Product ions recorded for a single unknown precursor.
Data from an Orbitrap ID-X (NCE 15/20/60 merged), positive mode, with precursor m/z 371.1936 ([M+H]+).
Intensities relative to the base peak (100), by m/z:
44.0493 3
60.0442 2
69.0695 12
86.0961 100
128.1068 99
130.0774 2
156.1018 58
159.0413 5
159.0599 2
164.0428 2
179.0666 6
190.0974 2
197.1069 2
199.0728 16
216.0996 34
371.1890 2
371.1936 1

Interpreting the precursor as [M+H]+ gives M = 371.1936 - 1.0073, i.e. 370.1863 Da.
Formula: C19H25F3N2O2, -1.3 ppm, RDBE 7 (one of 31 candidates at 5 ppm).
Fragment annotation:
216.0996 C11H13F3N+, loss of C8H13NO2
199.0728 C11H10F3+, loss of C8H16N2O2
179.0666 C11H9F2+, loss of C8H17FN2O2
159.0413 C8H6F3+, loss of C11H20N2O2
156.1018 C8H14NO2+, loss of C11H12F3N
128.1068 C7H14NO+, loss of C12H12F3NO
86.0961 C5H12N+, loss of C14H14F3NO2; leucine/isoleucine immonium
69.0695 C5H9+, loss of C14H17F3N2O2
44.0493 C2H6N+, loss of C17H20F3NO2
What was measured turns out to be C(F)(F)(F)c1ccc(C2CC(NC(=O)C(NC(C)=O)C(C)CC)C2)cc1, i.e. C19H25F3N2O2.
